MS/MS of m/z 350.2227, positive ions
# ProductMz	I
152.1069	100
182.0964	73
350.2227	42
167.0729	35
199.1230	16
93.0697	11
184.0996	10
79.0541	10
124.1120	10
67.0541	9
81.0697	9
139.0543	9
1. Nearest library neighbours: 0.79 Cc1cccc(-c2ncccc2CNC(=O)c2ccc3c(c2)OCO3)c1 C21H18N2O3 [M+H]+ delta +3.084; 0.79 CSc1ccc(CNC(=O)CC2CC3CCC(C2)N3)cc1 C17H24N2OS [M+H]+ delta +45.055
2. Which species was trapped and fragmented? [M+H]+
3. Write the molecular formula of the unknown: C22H27N3O
4. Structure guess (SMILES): CC(NC(=O)CC1CC2CCC(C1)N2)c1ccc(-c2ccncc2)cc1
5. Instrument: Orbitrap ID-X, MSn scans merged into one pseudo-MS2
6. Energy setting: stepped or merged NCE 20/30/40/60
